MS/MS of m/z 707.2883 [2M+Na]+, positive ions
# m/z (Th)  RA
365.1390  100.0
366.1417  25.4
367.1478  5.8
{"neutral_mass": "342.1492", "formula": "C18H19FN4O2", "rdbe": "11", "instrument": "Bruker timsTOF Pro 2", "collision_energy": "60 eV", "ccs": "244.7"}
